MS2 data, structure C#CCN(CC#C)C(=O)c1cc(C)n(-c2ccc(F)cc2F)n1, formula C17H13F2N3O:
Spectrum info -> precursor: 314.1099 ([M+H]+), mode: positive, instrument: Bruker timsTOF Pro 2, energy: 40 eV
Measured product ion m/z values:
BIG PEAKS (>30%): m/z 221.053
MID-SIZE PEAKS (5-30%): m/z 152.031 178.034
SMALL PEAKS (<5%): m/z 166.047 173.051 193.058
CCS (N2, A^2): 170.0
